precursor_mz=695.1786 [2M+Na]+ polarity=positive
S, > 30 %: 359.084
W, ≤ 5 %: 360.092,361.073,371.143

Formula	C16H17FN2O3S
Precursor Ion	C32H34F2N4NaO6S2+
Rdbe	9
Instrument	Bruker timsTOF Pro 2
Collision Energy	20 eV
Ccs	241.2
